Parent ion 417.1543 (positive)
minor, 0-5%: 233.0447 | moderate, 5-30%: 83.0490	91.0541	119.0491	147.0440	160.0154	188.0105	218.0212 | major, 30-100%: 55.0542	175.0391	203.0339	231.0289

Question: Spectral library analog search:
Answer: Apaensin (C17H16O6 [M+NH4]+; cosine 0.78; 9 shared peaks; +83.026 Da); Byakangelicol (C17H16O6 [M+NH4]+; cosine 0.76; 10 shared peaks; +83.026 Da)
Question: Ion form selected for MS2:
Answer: [M+H]+
Question: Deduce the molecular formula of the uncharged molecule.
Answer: C22H24O8
Question: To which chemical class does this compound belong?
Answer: Coumarins and derivatives / Furanocoumarins
Question: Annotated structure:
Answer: CC=C(C)C(=O)OC(COc1c2occc2c(OC)c2ccc(=O)oc12)C(C)(C)O
Question: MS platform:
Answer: Orbitrap ID-X
Question: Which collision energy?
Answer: NCE 60%
